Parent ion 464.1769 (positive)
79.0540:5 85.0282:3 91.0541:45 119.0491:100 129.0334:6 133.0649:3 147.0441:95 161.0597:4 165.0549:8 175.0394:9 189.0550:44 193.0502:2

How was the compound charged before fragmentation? [M+NH4]+. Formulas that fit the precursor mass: C19H26O12 (+1.5 ppm), C19H25F3N4OS2 (+2.0 ppm), C20H25ClF2N2O5 (+2.4 ppm), C32H18N2O (+2.6 ppm), C13H28Cl2F4N6S (+4.8 ppm); 135 CHNOPSFCl formulas within 5 ppm. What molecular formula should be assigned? C19H26O12. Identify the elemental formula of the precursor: C19H30NO12+. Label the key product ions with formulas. 189.0550 C11H9O3+; 175.0394 C10H7O3+; 165.0549 C9H9O3+; 147.0441 C9H7O2+; 129.0334 C9H5O+; 119.0491 C8H7O+; 91.0541 C7H7+; 79.0540 C6H7+. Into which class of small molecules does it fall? Prenol lipids / Terpene glycosides. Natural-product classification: Terpenoids / Monoterpenoids. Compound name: Daphylloside. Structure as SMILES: COC(=O)C1=COC(OC2OC(CO)C(O)C(O)C2O)C2C(COC(C)=O)=CC(O)C12. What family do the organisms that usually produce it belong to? Rubiaceae. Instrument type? Orbitrap ID-X. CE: NCE 60.
